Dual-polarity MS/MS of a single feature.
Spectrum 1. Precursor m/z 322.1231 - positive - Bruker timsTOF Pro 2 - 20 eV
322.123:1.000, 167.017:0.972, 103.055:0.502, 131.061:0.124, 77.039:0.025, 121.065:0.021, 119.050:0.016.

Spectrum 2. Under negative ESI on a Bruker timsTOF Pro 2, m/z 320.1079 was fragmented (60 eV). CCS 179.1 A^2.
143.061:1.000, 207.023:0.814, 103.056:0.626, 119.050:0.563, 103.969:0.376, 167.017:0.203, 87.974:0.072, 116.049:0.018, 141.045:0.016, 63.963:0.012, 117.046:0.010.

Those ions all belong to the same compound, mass 321.1158 from 322.1231 as [M+H]+, 321.1152 from 320.1079 as [M-H]-.
Question: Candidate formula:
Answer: C15H19N3O3S
Question: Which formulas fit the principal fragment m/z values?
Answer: from the [M+H]+ precursor, 167.017 C8H7O2S+, 103.055 C8H7+
Question: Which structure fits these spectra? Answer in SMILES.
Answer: C=Cc1ccc(S(=O)(=O)Nc2nnc(CCC(C)C)o2)cc1
Question: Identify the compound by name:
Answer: 4-ethenyl-N-[5-(3-methylbutyl)-1,3,4-oxadiazol-2-yl]benzene-1-sulfonamide
